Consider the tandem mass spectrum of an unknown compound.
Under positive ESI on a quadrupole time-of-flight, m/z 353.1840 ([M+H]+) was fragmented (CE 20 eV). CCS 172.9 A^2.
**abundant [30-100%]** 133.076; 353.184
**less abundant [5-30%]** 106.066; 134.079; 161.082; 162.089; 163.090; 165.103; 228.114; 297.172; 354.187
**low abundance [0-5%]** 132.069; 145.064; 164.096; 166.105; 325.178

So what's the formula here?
C17H20N8O
In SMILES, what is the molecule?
c1cnc(N2CCCC2)c(OC2CCN(c3ccc4nnnn4n3)C2)c1
Proposed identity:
2-(pyrrolidin-1-yl)-3-[(1-{[1,2,3,4]tetrazolo[1,5-b]pyridazin-6-yl}pyrrolidin-3-yl)oxy]pyridine
